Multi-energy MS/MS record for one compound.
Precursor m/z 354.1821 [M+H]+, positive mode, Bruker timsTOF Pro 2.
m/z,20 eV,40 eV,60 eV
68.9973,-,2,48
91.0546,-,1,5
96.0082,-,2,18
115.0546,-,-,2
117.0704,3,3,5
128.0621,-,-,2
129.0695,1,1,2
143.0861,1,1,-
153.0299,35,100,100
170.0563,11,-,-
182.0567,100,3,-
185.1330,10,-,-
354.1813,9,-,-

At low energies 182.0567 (C7H8N3O3+) dominates the spectrum; 153.0299 (C6H5N2O3+) does so at high energies.
FRAGMENTS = 185.1330 C14H17+, 182.0567 C7H8N3O3+, 170.0563 C6H8N3O3+, 153.0299 C6H5N2O3+, 96.0082 C4H2NO2+
FORMULA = C20H23N3O3
SMILES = Cn1c(=O)[nH]cc(C(=O)N2CC3(CCCCC3)C2c2ccccc2)c1=O
NAME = 3-methyl-5-{1-phenyl-2-azaspiro[3.5]nonane-2-carbonyl}-1,2,3,4-tetrahydropyrimidine-2,4-dione
